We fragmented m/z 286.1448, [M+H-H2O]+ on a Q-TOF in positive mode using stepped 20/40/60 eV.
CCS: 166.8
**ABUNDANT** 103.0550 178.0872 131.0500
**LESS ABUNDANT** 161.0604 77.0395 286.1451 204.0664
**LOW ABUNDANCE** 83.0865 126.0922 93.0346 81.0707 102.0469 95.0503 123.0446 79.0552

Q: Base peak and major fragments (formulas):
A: 178.0872 C10H12NO2+; 161.0604 C10H9O2+; 131.0500 C9H7O+; 103.0550 C8H7+; 77.0395 C6H5+
Q: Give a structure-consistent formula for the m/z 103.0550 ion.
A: C8H7+
Q: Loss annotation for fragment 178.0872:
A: C7H8O
Q: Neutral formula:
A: C17H21NO4
Q: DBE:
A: 8
Q: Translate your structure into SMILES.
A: CC(O)(CC(=O)NC1(c2ccc3c(c2)OCO3)CC1)C1CC1
